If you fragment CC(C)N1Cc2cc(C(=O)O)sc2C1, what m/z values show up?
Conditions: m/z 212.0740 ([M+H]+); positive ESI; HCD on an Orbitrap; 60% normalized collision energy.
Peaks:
-----
• 41.0385 : 23 (C3H5+)
• 43.0541 : 20 (C3H7+)
• 44.9792 : 34
• 65.0383 : 66 (C5H5+)
• 67.0540 : 65 (C5H7+)
• 77.0383 : 21
• 78.0462 : 23
• 85.0104 : 18 (C4H5S+)
• 95.0490 : 38
• 99.0261 : 61 (C5H7S+)
• 109.0105 : 33 (C6H5S+)
• 111.0262 : 36 (C6H7S+)
• 125.0055 : 14 (C6H5OS+)
• 127.0211 : 100 (C6H7OS+)
• 137.0055 : 18 (C7H5OS+)
• 155.0161 : 83 (C7H7O2S+)
-----
